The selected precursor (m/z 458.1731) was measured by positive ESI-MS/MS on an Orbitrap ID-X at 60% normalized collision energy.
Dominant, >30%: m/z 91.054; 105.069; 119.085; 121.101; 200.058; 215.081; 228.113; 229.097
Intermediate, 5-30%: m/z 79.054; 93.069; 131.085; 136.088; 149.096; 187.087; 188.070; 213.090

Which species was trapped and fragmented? [M+H]+
Proposed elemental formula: C23H27N3O5S
Please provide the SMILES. COc1ccc(-c2ccc(=O)n(CCNS(=O)(=O)c3cc(C)c(OC)c(C)c3C)n2)cc1
